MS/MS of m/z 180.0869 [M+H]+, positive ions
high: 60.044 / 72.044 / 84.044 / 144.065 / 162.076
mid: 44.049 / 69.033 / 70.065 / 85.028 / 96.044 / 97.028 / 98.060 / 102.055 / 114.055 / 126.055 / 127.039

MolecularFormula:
C6H13NO5
Fragment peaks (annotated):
162.076 C6H12NO4+, 144.065 C6H10NO3+, 126.055 C6H8NO2+, 98.060 C5H8NO+, 85.028 C4H5O2+, 84.044 C4H6NO+, 72.044 C3H6NO+, 60.044 C2H6NO+
To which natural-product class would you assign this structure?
Carbohydrates / Aminosugars and aminoglycosides / Aminosugars
Name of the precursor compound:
(2R,3R,4S,5R)-2-amino-3,4,5,6-tetrahydroxyhexanal
Structural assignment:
NC(C=O)C(O)C(O)C(O)CO
MS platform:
Orbitrap ID-X
Which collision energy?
NCE 20
